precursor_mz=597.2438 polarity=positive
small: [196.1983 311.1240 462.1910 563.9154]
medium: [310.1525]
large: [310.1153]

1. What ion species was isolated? [2M+Na]+
2. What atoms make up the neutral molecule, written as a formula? C15H17N3O3
3. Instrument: Bruker timsTOF Pro 2
4. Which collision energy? 60 eV
5. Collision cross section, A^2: 253.5
